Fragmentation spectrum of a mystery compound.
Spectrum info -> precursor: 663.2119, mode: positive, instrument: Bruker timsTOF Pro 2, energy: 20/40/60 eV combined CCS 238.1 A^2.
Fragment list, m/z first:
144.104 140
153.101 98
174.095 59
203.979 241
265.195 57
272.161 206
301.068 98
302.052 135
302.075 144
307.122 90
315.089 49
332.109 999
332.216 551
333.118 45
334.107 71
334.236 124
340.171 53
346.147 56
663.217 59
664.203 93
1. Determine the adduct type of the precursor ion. [2M+H]+
2. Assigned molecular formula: C13H21N3O3S2
3. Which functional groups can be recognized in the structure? amide, secondary amine, sulfonamide, piperidine, thiophene
4. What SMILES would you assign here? O=S(N)(=O)c1cc(C(=O)N2CCC(CNC)CC2)sc1C
5. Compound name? 2-methyl-5-{4-[(methylamino)methyl]piperidine-1-carbonyl}thiophene-3-sulfonamide
